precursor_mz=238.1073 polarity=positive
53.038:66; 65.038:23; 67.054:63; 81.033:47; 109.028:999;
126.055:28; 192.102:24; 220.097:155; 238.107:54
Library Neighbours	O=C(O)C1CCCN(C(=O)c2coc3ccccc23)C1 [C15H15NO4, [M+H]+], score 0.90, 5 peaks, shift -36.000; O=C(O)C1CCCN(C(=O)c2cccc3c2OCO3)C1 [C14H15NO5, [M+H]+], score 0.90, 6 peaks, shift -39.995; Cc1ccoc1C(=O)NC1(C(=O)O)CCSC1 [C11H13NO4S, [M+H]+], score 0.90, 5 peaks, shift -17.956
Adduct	[M+H]+
Neutral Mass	237.1001
Candidate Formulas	C12H15NO4 (-0.4 ppm), C10H17F2NOS (+0.6 ppm), C7H16ClN5O2 (+3.3 ppm); 4 CHNOPSFCl formulas within 5 ppm
Formula	C12H15NO4
Precursor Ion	C12H16NO4+
Fragments	220.097 C12H14NO3+; 109.028 C6H5O2+; 81.033 C5H5O+; 67.054 C5H7+; 53.038 C4H5+
Neutral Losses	H2O (water) to 220.097
Smiles	Cc1ccoc1C(=O)NC1CCC(C(=O)O)C1
Instrument	Orbitrap ID-X
Collision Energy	merged NCE 15/20/30/60
